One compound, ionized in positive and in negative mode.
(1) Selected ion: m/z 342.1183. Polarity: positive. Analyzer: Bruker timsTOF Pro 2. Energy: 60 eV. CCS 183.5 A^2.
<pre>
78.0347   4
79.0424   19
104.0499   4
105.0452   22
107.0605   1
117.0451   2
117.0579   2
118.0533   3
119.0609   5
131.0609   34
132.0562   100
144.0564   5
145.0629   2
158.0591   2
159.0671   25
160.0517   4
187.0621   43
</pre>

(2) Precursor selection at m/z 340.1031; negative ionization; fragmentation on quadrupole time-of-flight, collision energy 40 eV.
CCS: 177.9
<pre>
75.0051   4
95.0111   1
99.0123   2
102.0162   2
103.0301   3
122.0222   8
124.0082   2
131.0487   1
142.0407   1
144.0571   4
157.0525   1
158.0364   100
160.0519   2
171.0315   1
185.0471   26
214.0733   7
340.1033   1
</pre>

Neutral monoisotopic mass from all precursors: 341.1110 from 342.1183 as [M+H]+; 341.1104 from 340.1031 as [M-H]-.
1. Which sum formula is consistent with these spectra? C14H14F3N5O2
2. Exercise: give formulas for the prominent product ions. from the [M+H]+ precursor, 159.0671 C8H7N4+
3. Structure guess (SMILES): COC1(C(F)(F)F)CN(C(=O)Nc2cnn(-c3ccncc3)c2)C1
